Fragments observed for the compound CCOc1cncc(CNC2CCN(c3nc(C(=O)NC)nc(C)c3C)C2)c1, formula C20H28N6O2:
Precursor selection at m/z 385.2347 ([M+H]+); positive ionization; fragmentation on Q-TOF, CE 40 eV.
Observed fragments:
{"mz": [136.076, 162.092, 163.098, 174.103, 175.102, 181.109, 187.098, 193.109, 205.109, 215.130, 221.129, 233.140, 248.151, 298.166, 357.203, 385.235], "intensity": [100, 15, 19, 49, 14, 16, 14, 17, 47, 27, 51, 94, 22, 16, 14, 53], "annotation": ["C8H10NO+", "C10H12NO+", "C8H11N4+", "C10H12N3+", "", "C8H13N4O+", "C10H11N4+", "C9H13N4O+", "C10H13N4O+", "C12H15N4+", "", "C12H17N4O+", "C12H18N5O+", "C16H20N5O+", "C18H25N6O2+", "C20H29N6O2+"]}
